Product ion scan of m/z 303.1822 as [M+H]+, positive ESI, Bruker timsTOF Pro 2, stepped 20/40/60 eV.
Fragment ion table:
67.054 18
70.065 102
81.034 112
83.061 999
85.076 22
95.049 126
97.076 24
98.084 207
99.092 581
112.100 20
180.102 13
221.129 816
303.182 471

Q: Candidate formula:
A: C16H22N4O2
Q: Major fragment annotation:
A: 221.129 C12H17N2O2+, 99.092 C5H11N2+, 98.084 C5H10N2+, 95.049 C6H7O+, 83.061 C4H7N2+, 81.034 C5H5O+, 70.065 C4H8N+
Q: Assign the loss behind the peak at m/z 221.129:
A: C4H6N2
Q: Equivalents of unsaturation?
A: 8
Q: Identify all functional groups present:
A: amide; tertiary amine; piperazine; furan; imidazole
Q: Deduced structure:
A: CN1CCN(C(=O)CCc2ccoc2)CC1c1nccn1C
